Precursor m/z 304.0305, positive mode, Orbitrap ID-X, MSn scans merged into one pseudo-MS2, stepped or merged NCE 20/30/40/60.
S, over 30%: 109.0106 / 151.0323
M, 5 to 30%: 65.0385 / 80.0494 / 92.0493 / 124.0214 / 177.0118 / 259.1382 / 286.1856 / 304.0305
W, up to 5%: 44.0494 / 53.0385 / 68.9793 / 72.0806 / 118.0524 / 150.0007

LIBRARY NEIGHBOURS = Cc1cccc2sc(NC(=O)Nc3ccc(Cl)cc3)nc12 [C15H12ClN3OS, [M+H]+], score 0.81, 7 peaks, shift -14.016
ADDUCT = [M+H]+
NEUTRAL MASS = 303.0233
FORMULA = C14H10ClN3OS
FRAGMENTS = 177.0118 C8H5N2OS+; 151.0323 C7H7N2S+; 118.0524 C7H6N2+; 92.0493 C6H6N+
SMILES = O=C(Nc1nc2ccccc2s1)Nc1ccccc1Cl
NAME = N-(1,3-benzothiazol-2-yl)-N'-(2-chlorophenyl)urea
